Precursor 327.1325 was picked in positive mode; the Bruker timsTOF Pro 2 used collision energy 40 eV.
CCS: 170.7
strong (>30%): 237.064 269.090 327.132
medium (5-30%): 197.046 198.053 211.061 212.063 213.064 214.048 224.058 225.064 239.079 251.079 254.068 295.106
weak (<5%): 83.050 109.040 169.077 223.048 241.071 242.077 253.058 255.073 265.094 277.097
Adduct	[M+H]+
Neutral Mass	326.1242
Fragments	269.090 C13H12F3N2O+, 237.064 C12H8F3N2+, 225.064 C11H8F3N2+
Formula	C16H17F3N2O2
Smiles	COC1CC(CO)N(c2ccnc3cc(C(F)(F)F)ccc23)C1
